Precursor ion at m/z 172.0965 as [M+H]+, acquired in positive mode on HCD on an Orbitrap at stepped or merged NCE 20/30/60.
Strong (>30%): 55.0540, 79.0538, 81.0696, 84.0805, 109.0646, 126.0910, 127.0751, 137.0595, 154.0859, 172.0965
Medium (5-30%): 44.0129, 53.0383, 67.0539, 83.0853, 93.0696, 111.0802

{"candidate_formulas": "C8H13NO3 (-1.9 ppm)", "formula": "C8H13NO3", "rdbe": "3", "smiles": "CC1(CCC(=O)O)CCC(=O)N1"}
